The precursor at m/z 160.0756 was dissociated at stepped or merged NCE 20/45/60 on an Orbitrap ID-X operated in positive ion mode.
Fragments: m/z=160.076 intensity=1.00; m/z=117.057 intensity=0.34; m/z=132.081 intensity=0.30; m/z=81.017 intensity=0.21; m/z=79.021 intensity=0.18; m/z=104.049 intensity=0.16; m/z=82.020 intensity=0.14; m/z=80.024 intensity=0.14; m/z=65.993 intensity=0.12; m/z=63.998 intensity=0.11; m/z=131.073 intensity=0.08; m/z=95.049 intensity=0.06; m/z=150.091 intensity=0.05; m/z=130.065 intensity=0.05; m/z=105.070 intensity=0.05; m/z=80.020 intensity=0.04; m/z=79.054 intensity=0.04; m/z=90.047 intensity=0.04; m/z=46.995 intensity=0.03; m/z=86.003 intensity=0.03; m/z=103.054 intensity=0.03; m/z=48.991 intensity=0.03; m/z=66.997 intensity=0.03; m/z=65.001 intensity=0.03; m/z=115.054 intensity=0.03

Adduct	[M+H-H2O]+
Neutral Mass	177.0790
Precursor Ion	C10H10NO+
Fragments	132.081 C9H10N+, 117.057 C8H7N+, 104.049 C7H6N+
Neutral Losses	CO (carbon monoxide) to 132.081
Formula	C10H11NO2
Rdbe	6
Groups	carboxylic acid; aniline nitrogen; benzene ring
Smiles	O=C(O)c1ccc2c(c1)CCCN2
